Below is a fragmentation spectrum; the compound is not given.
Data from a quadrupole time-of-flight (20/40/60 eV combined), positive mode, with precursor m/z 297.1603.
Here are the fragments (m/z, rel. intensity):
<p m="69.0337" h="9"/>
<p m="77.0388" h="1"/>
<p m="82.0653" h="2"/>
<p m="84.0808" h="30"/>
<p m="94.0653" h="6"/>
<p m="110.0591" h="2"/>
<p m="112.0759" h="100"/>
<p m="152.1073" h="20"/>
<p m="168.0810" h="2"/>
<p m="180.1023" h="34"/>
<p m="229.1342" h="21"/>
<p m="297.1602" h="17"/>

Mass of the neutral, [M+H]+ basis: 297.1603 - 1.0073 = 296.1530 Da
For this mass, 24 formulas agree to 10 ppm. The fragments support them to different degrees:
C9H22FN6O2P +1.5 ppm, 99%
C18H20N2O2 +1.8 ppm, 99%
C15H21FN2O3 -2.0 ppm, 89%
C8H18F2N8O2 +3.2 ppm, 90%
Tied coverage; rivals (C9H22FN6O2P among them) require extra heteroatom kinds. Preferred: C18H20N2O2, +1.8 ppm, RDBE 10.
Annotated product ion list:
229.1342 C14H17N2O+, loss of C4H4O
180.1023 C10H14NO2+, loss of C8H7N
152.1073 C9H14NO+, loss of C9H7NO
112.0759 C6H10NO+, loss of C12H11NO
94.0653 C6H8N+, loss of C12H13NO2
84.0808 C5H10N+, loss of C13H11NO2; tetrahydropyridinium (piperidine type)
69.0337 C4H5O+, loss of C14H16N2O
The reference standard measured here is 1-cyclopropanecarbonyl-N-(3-ethynylphenyl)piperidine-4-carboxamide, C18H20N2O2, C#Cc1cccc(NC(=O)C2CCN(C(=O)C3CC3)CC2)c1.
